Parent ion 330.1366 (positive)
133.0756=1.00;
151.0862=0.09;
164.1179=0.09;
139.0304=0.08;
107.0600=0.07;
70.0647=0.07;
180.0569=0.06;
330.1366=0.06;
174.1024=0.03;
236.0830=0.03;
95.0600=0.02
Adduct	[M+H]+
Candidate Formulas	C18H20ClN3O (-0.5 ppm), C13H17F2N5O3 (-1.9 ppm), C13H20ClF4N3 (+3.4 ppm); 18 CHNOPSFCl formulas within 5 ppm
Formula	C18H20ClN3O
Fragments	180.0569 C10H11ClN+; 174.1024 C10H12N3+; 164.1179 C9H14N3+; 139.0304 C8H8Cl+; 133.0756 C8H9N2+; 107.0600 C6H7N2+; 70.0647 C4H8N+
Smiles	CN(C(=O)CCc1cccc(Cl)c1)C1CN(c2ccccn2)C1
Instrument	Orbitrap ID-X
Collision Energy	45% (normalized)
